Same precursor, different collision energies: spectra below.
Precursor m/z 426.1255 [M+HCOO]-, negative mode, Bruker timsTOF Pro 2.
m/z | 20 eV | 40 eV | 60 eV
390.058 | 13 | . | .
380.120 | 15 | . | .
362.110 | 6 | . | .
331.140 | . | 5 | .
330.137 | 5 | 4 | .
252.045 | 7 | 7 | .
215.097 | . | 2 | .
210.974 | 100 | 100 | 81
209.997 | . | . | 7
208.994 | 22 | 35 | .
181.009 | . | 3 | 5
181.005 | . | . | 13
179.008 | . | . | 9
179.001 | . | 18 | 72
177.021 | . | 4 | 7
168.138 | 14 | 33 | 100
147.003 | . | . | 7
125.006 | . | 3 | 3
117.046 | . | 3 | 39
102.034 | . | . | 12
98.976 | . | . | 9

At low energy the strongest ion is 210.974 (C8H4ClN2OS-), but at high energy 168.138 (C10H18NO-) outgrows it.
Question: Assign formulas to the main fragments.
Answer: 380.120 C18H23ClN3O2S-; 210.974 C8H4ClN2OS-; 208.994 C9H6ClN2S-; 168.138 C10H18NO-; 117.046 C7H5N2-; 102.034 C7H4N-
Question: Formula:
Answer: C18H24ClN3O2S
Question: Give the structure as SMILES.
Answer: CC1CCCC(NC(=O)CS(=O)Cc2cn3cc(Cl)ccc3n2)C1C
Question: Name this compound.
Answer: 2-({6-chloroimidazo[1,2-a]pyridin-2-yl}methanesulfinyl)-N-(2,3-dimethylcyclohexyl)acetamide
